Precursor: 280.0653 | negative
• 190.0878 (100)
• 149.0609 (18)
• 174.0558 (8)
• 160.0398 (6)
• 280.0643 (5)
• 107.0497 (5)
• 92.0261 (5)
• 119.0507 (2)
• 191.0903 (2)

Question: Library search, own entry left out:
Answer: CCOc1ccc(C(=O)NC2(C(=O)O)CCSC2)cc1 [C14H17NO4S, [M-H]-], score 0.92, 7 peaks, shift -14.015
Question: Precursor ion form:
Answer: [M-H]-
Question: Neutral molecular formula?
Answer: C13H15NO4S
Question: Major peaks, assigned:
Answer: 190.0878 C11H12NO2-, 174.0558 C10H8NO2-, 160.0398 C9H6NO2-, 107.0497 C7H7O-, 92.0261 C6H4O-
Question: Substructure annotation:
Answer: carboxylic acid; amide; methoxy; thioether; benzene ring
Question: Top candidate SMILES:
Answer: COc1cccc(C(=O)NC2(C(=O)O)CCSC2)c1
Question: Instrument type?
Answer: Bruker timsTOF Pro 2
Question: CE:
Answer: stepped 20/40/60 eV
Question: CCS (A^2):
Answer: 167.5
